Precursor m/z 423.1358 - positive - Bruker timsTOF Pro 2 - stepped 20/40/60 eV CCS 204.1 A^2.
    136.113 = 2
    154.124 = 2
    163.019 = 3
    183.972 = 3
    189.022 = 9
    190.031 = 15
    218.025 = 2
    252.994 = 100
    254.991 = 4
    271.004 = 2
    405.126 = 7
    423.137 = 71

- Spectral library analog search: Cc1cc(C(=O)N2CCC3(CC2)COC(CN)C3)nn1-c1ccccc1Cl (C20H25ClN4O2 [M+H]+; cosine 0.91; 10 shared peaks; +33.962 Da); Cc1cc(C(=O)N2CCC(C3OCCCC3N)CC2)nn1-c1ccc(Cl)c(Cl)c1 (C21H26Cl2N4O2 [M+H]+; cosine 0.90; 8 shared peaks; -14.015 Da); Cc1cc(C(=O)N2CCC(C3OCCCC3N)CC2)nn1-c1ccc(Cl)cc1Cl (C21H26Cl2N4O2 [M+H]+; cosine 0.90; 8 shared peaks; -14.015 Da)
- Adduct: [M+H]+
- Formula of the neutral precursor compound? C20H24Cl2N4O2
- Annotated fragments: 405.126 C20H23Cl2N4O+; 252.994 C11H7Cl2N2O+; 189.022 C10H6ClN2+
- Proposed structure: Cc1cc(C(=O)N2CCC3(CC2)COC(CN)C3)nn1-c1ccc(Cl)cc1Cl
